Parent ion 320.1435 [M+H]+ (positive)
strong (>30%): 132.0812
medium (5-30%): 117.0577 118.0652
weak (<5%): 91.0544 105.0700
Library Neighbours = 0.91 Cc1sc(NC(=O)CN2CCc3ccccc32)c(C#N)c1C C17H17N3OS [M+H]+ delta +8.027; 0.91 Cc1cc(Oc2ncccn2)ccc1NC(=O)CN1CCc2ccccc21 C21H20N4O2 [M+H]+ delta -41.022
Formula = C16H21N3O2S
Fragments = 132.0812 C9H10N+; 118.0652 C8H8N+; 117.0577 C8H7N+; 105.0700 C8H9+
Smiles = Cc1cccc2c1N(S(=O)(=O)c1cn(CC(C)C)cn1)CC2
Instrument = Bruker timsTOF Pro 2
Collision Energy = 60 eV
Ccs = 172.0
